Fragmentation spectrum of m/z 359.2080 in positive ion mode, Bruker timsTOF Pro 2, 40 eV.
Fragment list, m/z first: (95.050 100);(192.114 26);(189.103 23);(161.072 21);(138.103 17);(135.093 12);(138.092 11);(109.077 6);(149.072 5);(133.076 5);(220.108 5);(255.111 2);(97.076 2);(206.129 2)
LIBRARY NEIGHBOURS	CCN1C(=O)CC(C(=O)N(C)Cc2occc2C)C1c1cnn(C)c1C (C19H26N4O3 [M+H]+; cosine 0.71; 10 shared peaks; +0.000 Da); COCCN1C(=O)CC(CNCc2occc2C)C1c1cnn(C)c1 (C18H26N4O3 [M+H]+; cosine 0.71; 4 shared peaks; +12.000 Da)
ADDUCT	[M+H]+
FORMULA	C19H26N4O3
SMILES	CCN(Cc1occc1C)C(=O)C1CC(=O)N(C)C1c1cnn(C)c1C
